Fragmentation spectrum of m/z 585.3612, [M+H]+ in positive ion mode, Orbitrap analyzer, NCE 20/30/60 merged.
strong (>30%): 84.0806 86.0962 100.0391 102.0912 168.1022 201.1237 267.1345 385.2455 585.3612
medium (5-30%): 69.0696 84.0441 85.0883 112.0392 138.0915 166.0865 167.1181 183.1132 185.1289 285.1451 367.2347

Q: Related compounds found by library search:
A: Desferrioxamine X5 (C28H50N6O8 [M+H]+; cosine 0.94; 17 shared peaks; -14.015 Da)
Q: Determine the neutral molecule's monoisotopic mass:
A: 584.3534
Q: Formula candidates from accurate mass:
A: C31H48F4N4S (+0.6 ppm), C35H52O5S (+0.6 ppm), C27H48N6O8 (+1.0 ppm); 115 CHNOPSFCl formulas within 5 ppm
Q: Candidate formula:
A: C27H48N6O8
Q: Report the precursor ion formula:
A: C27H49N6O8+
Q: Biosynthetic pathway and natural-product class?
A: Amino acids and Peptides / Oligopeptides
Q: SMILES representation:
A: O=C1CCC(=O)NCCCCCN(O)C(=O)CCC(=O)NCCCCCN(O)C(=O)CCC(=O)NCCCCCN1
Q: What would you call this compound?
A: dehydroxynocardamine
